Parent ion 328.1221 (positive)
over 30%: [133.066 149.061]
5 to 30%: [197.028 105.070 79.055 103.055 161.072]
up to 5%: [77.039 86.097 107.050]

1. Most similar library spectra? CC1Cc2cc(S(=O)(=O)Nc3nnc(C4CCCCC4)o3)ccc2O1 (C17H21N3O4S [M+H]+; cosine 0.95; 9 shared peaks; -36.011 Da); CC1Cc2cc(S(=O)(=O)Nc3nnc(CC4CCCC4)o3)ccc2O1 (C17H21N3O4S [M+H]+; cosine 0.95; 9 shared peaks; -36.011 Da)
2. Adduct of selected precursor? [M+H]+
3. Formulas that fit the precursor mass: C15H21NO5S (+2.4 ppm), C17H18N3O2P (+3.5 ppm), C12H20ClF2N3O3 (-4.0 ppm), C11H21NO10 (-5.3 ppm), C14H22N3O2PS (-6.8 ppm); 47 CHNOPSFCl formulas within 10 ppm
4. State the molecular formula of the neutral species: C15H21NO5S
5. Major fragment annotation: 197.028 C9H9O3S+, 133.066 C9H9O+, 105.070 C8H9+, 103.055 C8H7+, 79.055 C6H7+
6. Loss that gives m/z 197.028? C6H13NO2
7. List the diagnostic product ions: 77.039 = phenyl
8. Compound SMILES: CCC(C)N(CC(=O)O)S(=O)(=O)c1ccc2c(c1)CC(C)O2
9. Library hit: 2-[N-(butan-2-yl)-2-methyl-2,3-dihydro-1-benzofuran-5-sulfonamido]acetic acid
10. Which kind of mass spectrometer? Bruker timsTOF Pro 2
11. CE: 40 eV
12. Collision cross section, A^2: 170.2
